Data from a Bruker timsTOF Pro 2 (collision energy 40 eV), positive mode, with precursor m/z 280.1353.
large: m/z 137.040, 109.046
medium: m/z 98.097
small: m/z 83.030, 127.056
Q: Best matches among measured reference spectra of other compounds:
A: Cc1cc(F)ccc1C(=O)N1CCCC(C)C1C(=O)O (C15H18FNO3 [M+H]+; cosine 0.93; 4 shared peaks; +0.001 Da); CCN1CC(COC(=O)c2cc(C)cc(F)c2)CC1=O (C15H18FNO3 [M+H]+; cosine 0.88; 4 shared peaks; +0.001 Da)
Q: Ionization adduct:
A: [M+H]+
Q: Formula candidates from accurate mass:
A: C8H18FN7OS (+1.0 ppm), C15H18FNO3 (+3.4 ppm), C12H23Cl2N3 (+4.0 ppm), C15H21NO2S (-4.6 ppm); 18 CHNOPSFCl formulas within 10 ppm
Q: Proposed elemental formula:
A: C15H18FNO3
Q: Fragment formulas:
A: 137.040 C8H6FO+; 109.046 C7H6F+; 98.097 C6H12N+
Q: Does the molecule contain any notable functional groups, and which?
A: carboxylic acid; amide; benzene ring; piperidine; aryl fluoride
Q: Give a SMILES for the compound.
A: Cc1cc(F)cc(C(=O)N2CCCC(C)C2C(=O)O)c1
